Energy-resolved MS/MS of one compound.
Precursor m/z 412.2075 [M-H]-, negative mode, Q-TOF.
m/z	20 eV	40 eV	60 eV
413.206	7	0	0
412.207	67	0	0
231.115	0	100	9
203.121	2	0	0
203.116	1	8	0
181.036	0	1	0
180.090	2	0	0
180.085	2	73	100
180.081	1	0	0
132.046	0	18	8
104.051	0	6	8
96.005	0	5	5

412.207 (C23H30N3O2S-) dominates at low energy and 180.085 (C10H14NS-) at high energy.
{"formula": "C23H31N3O2S", "smiles": "CCC(C)NC(=O)c1cccc(CNC(=O)c2ccc(CN3CCCCC3)s2)c1"}
